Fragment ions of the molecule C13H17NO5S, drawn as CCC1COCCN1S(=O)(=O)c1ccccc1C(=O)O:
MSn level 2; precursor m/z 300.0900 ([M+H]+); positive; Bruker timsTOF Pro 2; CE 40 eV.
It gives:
Mass Relative assignment
121.0287 999 C7H5O2+
210.0226 981 C9H8NO3S+
168.9957 438 C7H5O3S+
184.9906 419 C7H5O4S+
93.0336 390 C6H5O+
146.0603 366
165.9960 320 C7H4NO2S+
120.0449 303
86.0600 254 C4H8NO+
153.0012 215 C7H5O2S+
91.0544 151
102.0340 146
118.0648 117
116.1071 111 C6H14NO+
183.0120 103 C8H7O3S+
212.0186 82
CCS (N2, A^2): 156.9
